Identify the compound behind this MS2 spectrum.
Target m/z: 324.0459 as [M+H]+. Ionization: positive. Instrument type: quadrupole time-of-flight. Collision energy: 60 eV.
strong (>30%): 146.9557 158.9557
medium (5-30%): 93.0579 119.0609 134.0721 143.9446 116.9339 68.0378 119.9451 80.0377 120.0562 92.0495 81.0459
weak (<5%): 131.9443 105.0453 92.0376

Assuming [M+H]+, what neutral mass results? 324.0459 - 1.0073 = 323.0386 Da.
The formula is C12H14BrN5O (+1.4 ppm, RDBE 8).
Which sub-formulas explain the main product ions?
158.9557 C4H4BrN2+, loss of C8H11N3O
146.9557 C3H4BrN2+, loss of C9H11N3O
134.0721 C7H8N3+, loss of C5H7BrN2O
120.0562 C6H6N3+, loss of C6H9BrN2O
119.0609 C7H7N2+, loss of C5H8BrN3O
92.0495 C6H6N+, loss of C6H9BrN4O
81.0459 C4H5N2+, loss of C8H10BrN3O
80.0377 C4H4N2+, loss of C8H11BrN3O
68.0378 C3H4N2+, loss of C9H11BrN3O
Rough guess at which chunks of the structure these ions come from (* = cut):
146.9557 *n1cc(Br)cn1
134.0721 *NCC1(n2cc(*)cn2)CC1
120.0562 *CNc1nccc(C*)n1
119.0609 *CC1(n2cc(*)cn2)CC1
Confirmed: c1cc(CO)nc(NCC2(n3cc(Br)cn3)CC2)n1 (C12H14BrN5O).
